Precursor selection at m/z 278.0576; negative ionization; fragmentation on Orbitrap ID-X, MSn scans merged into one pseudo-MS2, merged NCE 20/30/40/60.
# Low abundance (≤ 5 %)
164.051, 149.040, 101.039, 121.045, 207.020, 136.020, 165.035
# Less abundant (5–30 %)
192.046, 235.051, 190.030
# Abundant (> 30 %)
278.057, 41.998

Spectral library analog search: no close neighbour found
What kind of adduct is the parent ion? [M-H]-
Anyone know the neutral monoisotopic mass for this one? 279.0655
Possible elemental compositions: C9H14ClF4NO2 (-0.2 ppm), C7H11ClFN7O2 (+0.7 ppm), C8H9N9OS (-0.7 ppm), C12H10FN3O4 (-2.4 ppm), C13H14NO4P (-4.2 ppm); 17 CHNOPSFCl formulas within 5 ppm
Anyone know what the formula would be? C12H10FN3O4
What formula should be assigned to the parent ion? C12H9FN3O4-
Neutral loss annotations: CHNO (isocyanic acid) to 235.051
Hallmark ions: 41.998 = cyanate
What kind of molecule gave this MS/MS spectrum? Azolidines / Imidazolidines
What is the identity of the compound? Fidarestat
Assigned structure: NC(=O)C1CC2(NC(=O)NC2=O)c2cc(F)ccc2O1
